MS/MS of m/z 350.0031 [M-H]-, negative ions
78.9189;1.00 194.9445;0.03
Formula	C15H14BrNO4
Fragments	194.9445 C8H4BrO-, 78.9189 Br-
Diagnostic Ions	78.9189 = bromide
Rdbe	9
Groups	carboxylic acid; amide; benzene ring; pyrrolidine; furan; aryl bromide
Smiles	C1N(C(=O)c2cc3cccc(Br)c3o2)CCC1(C)C(=O)O
Instrument	Bruker timsTOF Pro 2
Collision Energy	60 eV
Ccs	189.2
